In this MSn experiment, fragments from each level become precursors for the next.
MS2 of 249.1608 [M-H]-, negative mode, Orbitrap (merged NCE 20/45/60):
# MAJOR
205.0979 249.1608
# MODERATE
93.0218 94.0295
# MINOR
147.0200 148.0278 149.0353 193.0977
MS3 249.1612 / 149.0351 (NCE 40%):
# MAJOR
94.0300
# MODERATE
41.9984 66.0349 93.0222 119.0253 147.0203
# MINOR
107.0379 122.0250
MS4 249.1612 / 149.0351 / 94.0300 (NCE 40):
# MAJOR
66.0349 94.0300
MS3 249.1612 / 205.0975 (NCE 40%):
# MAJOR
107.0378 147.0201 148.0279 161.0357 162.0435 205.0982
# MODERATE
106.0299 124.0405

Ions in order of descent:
C14H21N2O2-, minus C7H16 gives C7H5N2O2-, minus C2HNO gives C5H4NO-
C14H21N2O2-, minus C3H8 gives C11H13N2O2-
FORMULA	C14H22N2O2
SMILES	CC(C)CN(CC(C)C)C(=O)c1cncc(O)c1
